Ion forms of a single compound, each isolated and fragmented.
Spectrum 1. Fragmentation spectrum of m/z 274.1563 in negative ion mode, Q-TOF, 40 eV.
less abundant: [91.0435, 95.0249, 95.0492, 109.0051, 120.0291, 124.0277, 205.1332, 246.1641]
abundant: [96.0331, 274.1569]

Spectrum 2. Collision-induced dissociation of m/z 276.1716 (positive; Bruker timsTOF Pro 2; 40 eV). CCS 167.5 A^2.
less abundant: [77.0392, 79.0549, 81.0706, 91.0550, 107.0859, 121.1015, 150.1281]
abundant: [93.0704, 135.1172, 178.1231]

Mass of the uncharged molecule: 275.1636 from 274.1563 as [M-H]-, 275.1643 from 276.1716 as [M+H]+.
Formula: C15H21N3O2
Fragments: from the [M+H]+ precursor, 178.1231 C11H16NO+, 150.1281 C10H16N+, 135.1172 C10H15+, 107.0859 C8H11+, 93.0704 C7H9+
Smiles: Cc1nocc1NC(=O)N1CC2CC3CC(C2)CC1C3
